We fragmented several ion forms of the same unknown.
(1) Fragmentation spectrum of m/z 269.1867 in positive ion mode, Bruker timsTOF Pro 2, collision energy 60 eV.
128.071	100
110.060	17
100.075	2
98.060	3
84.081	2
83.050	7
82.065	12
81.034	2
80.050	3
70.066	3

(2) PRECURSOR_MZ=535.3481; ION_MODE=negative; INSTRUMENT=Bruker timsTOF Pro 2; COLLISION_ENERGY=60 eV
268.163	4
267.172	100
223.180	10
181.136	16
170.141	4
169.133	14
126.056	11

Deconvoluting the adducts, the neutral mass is 268.1794 from 269.1867 as [M+H]+, 268.1777 from 535.3481 as [2M-H]-.
formula: C14H24N2O3
fragments: from the [M+H]+ precursor, 128.071 C6H10NO2+, 110.060 C6H8NO+, 83.050 C5H7O+, 82.065 C5H8N+, 70.066 C4H8N+
smiles: C1CCCC(NC(=O)CN2CCC(C(=O)O)C2)CC1
name: 1-[(cycloheptylcarbamoyl)methyl]pyrrolidine-3-carboxylic acid
